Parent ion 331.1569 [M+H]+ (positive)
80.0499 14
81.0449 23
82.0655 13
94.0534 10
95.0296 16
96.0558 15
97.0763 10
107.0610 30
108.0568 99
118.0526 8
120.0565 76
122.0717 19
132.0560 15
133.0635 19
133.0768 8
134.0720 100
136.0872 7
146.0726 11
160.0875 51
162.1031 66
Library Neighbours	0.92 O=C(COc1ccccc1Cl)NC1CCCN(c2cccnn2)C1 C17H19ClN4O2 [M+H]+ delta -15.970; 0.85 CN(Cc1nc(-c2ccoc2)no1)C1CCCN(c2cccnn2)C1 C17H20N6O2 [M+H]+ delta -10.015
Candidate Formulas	C17H19FN4O2 (+1.3 ppm), C12H22F4N4S (-1.5 ppm), C20H18N4O (+4.7 ppm); 51 CHNOPSFCl formulas within 10 ppm
Formula	C17H19FN4O2
Groups	amide; benzene ring; piperidine; aryl fluoride
Smiles	O=C(COc1ccc(F)cc1)NC1CCCN(c2cccnn2)C1
Instrument	Bruker timsTOF Pro 2
Collision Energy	60 eV
Ccs	174.7
